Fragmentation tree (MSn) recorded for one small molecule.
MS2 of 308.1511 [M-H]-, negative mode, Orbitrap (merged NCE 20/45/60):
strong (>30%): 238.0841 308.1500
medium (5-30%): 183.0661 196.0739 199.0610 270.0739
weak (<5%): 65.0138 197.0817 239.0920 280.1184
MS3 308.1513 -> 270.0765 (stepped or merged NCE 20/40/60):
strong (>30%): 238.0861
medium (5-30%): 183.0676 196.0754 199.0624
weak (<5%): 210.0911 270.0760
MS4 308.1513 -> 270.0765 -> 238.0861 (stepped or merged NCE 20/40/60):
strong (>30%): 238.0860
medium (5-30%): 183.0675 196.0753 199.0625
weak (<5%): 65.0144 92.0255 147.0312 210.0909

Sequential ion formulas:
C17H18N5O- -(CH10O)-> C16H8N5-
Q: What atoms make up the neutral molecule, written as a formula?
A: C17H19N5O
Q: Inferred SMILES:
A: Cc1cccc(-c2nc3nc(CN4CCCC4)cc(=O)n3[nH]2)c1
Q: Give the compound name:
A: 2-(3-METHYLPHENYL)-5-[(PYRROLIDIN-1-YL)METHYL]-4H,7H-[1,2,4]TRIAZOLO[1,5-A]PYRIMIDIN-7-ONE
